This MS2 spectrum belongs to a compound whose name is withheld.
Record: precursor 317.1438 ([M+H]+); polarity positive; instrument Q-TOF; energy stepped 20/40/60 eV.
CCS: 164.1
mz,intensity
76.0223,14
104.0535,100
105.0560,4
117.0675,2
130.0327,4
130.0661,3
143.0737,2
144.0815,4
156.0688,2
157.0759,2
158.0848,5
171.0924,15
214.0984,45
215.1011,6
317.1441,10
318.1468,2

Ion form [M+H]+; neutral M computed as 317.1438 - 1.0073 = 316.1365.
Of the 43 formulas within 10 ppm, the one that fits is C16H20N4OS (+2.3 ppm, RDBE 9).
The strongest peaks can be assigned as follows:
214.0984 C12H12N3O+, loss of C4H9NS
171.0924 C11H11N2+, loss of C5H10N2OS
158.0848 C10H10N2+, loss of C6H11N2OS
130.0661 C9H8N+, loss of C7H13N3OS
130.0327 C5H8NOS+, loss of C11H13N3
104.0535 C4H10NS+, loss of C12H11N3O
76.0223 C2H6NS+, loss of C14H15N3O
Assigned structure C(=O)(NCCc1ccc(-n2cccn2)cc1)N1CCSCC1; molecular formula C16H20N4OS.
